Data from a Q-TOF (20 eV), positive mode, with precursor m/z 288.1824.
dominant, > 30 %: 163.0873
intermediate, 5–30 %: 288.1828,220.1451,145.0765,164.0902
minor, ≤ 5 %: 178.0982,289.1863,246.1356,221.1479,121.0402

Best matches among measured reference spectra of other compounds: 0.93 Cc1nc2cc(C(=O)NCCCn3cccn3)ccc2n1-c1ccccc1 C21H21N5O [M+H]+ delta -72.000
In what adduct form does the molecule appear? [M+H]+
Candidate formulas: C15H21N5O (+1.8 ppm), C15H29NS2 (+3.4 ppm), C14H26ClN3O (-4.6 ppm); 10 CHNOPSFCl formulas within 10 ppm
Best-fit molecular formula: C15H21N5O
Determine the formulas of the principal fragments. 220.1451 C12H18N3O+, 163.0873 C9H11N2O+, 145.0765 C9H9N2+
Identify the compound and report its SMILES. CC(C)Nc1ncccc1C(=O)N(C)CCn1cccn1
